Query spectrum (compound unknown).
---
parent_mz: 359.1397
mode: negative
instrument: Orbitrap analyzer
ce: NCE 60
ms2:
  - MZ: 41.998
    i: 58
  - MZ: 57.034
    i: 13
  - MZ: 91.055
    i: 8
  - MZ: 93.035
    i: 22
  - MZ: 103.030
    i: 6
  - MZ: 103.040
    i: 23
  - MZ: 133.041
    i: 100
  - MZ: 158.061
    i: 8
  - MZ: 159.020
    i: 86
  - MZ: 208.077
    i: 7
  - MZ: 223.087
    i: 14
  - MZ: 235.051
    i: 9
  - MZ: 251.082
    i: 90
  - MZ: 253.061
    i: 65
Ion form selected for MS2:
[M-H]-
What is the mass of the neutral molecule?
360.1474
Precursor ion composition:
C22H19N2O3-
Label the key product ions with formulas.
253.061 C14H9N2O3-; 251.082 C15H11N2O2-; 235.051 C14H7N2O2-; 223.087 C14H11N2O-; 159.020 C8H3N2O2-; 133.041 C7H5N2O-; 93.035 C6H5O-; 41.998 CNO-
Label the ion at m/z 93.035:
C6H5O-
What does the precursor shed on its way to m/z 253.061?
C8H10
Any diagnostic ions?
41.998 = cyanate
Which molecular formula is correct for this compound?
C22H20N2O3
From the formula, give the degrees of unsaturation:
14
Identify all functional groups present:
amide, methoxy, benzene ring
2D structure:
COc1ccccc1C(=O)Nc1cccc(NC(=O)c2cccc(C)c2)c1
